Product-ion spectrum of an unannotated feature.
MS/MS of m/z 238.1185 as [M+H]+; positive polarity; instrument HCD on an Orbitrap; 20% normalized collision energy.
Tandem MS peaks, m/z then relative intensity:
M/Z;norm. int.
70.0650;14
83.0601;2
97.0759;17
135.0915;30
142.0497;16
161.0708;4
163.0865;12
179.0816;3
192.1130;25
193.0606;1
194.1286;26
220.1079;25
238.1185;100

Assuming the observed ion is [M+H]+, M is 238.1185 - 1.0073 = 237.1112 Da.
Tolerance 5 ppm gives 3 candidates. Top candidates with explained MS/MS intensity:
C9H17F2N3S +0.4 ppm, 28%
C11H15N3O3 -0.5 ppm, 100%
C6H16ClN7O +3.1 ppm, 20%
For C11H15N3O3, m/z 194.1286 corresponds to C10H16N3O+; C9H17F2N3S offers no such fragment.
The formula C11H15N3O3 best accounts for the observed fragments, at -0.5 ppm and RDBE 6.
Formulas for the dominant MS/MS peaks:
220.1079 C11H14N3O2+, loss of water (H2O)
194.1286 C10H16N3O+, loss of carbon dioxide (CO2)
192.1130 C10H14N3O+, loss of formic acid (or H2O + CO) (CH2O2)
135.0915 C8H11N2+, loss of C3H5NO3
97.0759 C5H9N2+, loss of C6H7NO3
Structure: Cc1c(C2C(C(=O)O)CC(=O)N2C)cnn1C (C11H15N3O3).
